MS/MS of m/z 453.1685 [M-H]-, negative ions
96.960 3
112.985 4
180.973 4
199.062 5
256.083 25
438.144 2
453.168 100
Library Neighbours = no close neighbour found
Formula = C25H22N6O3
Precursor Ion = C25H21N6O3-
Fragments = 256.083 C12H10N5O2-; 199.062 C10H7N4O-
Smiles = Cc1nc(-c2ccc(NC(=O)CN3C(=O)NC(C)(c4ccc5ccccc5c4)C3=O)cc2)n[nH]1
Instrument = Orbitrap ID-X
Collision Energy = NCE 20
